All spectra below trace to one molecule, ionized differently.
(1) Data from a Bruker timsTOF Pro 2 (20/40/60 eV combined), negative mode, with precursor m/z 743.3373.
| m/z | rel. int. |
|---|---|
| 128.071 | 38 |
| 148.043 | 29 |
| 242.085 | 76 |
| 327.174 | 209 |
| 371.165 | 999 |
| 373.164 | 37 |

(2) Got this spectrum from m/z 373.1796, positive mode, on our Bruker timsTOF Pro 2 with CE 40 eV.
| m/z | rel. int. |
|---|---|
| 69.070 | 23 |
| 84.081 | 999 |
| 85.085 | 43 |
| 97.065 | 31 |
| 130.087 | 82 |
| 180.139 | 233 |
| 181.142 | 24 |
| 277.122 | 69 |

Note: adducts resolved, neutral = 372.1723 from 743.3373 as [2M-H]-, 372.1723 from 373.1796 as [M+H]+.
1. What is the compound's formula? C17H28N2O5S
2. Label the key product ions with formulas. from the [M+H]+ precursor, 277.122 C11H21N2O4S+, 180.139 C11H18NO+, 130.087 C6H12NO2+, 97.065 C6H9O+, 84.081 C5H10N+
3. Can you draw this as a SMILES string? O=C(O)C1CCCN(S(=O)(=O)C2CCCN(C(=O)C3CCCC3)C2)C1
